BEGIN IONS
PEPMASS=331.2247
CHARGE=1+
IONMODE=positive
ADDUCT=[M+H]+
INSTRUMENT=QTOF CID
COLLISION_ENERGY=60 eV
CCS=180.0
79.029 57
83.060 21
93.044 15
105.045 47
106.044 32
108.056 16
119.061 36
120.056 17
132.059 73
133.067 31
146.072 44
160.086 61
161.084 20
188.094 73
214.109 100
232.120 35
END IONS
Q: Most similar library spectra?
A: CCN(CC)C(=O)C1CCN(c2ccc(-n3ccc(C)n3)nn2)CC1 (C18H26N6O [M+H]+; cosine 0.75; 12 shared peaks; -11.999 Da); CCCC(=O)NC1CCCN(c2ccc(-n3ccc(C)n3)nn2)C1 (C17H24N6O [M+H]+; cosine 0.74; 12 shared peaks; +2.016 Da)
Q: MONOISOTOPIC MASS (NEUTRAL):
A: 330.2168
Q: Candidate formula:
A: C17H26N6O
Q: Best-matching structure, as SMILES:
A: Cc1ccn(-c2ccc(NCC3CN(CC(C)C)CCO3)nn2)n1
